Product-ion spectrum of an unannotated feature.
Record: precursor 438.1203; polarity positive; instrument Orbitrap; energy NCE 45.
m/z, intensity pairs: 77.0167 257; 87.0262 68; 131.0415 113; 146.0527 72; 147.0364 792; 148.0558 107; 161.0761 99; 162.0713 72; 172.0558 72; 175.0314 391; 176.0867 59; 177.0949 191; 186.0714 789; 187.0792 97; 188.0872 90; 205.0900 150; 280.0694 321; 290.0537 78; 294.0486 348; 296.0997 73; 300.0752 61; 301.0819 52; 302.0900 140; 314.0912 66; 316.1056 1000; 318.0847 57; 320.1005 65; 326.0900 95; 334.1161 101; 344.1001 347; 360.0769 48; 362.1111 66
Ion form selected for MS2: [M+H]+
Mass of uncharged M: 437.1133
Assignment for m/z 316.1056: C17H13F3N3+
Formula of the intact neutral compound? C19H18F3N5O2S
Best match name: Elenbecestat
Canonical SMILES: CC1OCC2(c3cc(NC(=O)c4cnc(C(F)F)cn4)ccc3F)N=C(N)SCC12
